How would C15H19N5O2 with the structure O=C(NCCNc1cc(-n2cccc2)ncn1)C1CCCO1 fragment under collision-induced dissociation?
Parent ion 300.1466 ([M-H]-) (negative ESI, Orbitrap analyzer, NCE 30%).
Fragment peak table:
HIGH, over 30%	159.0663 [C8H7N4-]
MID, 5 to 30%	300.1446 [C15H18N5O2-] 114.0551 [C5H8NO2-] 202.1083 [C10H12N5-]
LOW, up to 5%	84.0445 [C4H6NO-]
